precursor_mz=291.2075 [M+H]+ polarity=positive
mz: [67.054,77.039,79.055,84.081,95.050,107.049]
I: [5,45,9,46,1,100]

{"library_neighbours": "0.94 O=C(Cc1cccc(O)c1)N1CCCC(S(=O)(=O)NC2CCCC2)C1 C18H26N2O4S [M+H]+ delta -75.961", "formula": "C17H26N2O2", "fragments": "107.049 C7H7O+, 84.081 C5H10N+, 79.055 C6H7+, 77.039 C6H5+, 67.054 C5H7+", "diagnostic_ions": "107.049 = hydroxybenzyl; 77.039 = phenyl", "name": "1-{[(4-hydroxyphenyl)methyl]amino}-N-(2-methylpropyl)cyclopentane-1-carboxamide", "smiles": "N(CC(C)C)C(=O)C1(NCc2ccc(O)cc2)CCCC1", "instrument": "Bruker timsTOF Pro 2", "collision_energy": "60 eV", "ccs": "177.5"}
